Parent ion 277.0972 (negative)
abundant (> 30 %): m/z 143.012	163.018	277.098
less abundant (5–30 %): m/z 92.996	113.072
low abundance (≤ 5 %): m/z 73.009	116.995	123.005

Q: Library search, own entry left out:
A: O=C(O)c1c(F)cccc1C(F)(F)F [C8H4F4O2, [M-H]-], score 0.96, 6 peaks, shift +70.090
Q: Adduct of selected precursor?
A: [M-H]-
Q: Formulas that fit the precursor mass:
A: C12H14F4N2O (+0.9 ppm), C12H17F3N2S (-7.1 ppm), C14H15FN2O3 (-7.9 ppm); 26 CHNOPSFCl formulas within 10 ppm
Q: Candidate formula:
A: C12H14F4N2O
Q: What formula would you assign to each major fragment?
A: 163.018 C7H3F4-, 143.012 C7H2F3-, 113.072 C5H9N2O-
Q: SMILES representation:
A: CC(CN)N(C)C(=O)c1cc(F)cc(C(F)(F)F)c1
Q: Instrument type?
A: Bruker timsTOF Pro 2
Q: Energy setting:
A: stepped 20/40/60 eV
Q: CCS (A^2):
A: 157.7
